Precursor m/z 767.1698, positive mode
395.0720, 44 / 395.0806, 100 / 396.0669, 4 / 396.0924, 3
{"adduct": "[2M+Na]+", "neutral_mass": "372.0892", "formula": "C17H16N4O4S", "precursor_ion": "C34H32N8NaO8S2+", "instrument": "Bruker timsTOF Pro 2", "collision_energy": "20 eV"}
